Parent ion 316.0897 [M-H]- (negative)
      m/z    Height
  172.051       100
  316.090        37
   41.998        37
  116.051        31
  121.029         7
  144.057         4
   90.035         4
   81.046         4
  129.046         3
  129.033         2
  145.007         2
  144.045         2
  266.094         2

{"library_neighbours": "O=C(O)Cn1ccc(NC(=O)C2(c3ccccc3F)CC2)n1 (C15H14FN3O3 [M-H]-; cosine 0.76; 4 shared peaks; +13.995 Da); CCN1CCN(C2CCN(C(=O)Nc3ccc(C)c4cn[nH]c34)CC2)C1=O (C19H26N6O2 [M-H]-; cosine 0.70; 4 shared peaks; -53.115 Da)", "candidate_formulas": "C16H13F2N3O2 (-1.9 ppm), C12H25Cl2NO2S (-4.2 ppm), C11H16F5N3S (-4.8 ppm); 31 CHNOPSFCl formulas within 5 ppm", "formula": "C16H13F2N3O2", "fragments": "172.051 C9H6N3O-, 144.057 C8H6N3-, 121.029 C7H5O2-, 116.051 C8H6N-, 41.998 CNO-", "diagnostic_ions": "41.998 = cyanate", "rdbe": "11", "smiles": "Cc1[nH]nc2cc(NC(=O)c3cccc(OC(F)F)c3)ccc12", "instrument": "Orbitrap ID-X, MSn scans merged into one pseudo-MS2", "collision_energy": "merged NCE 20/40/45/60"}
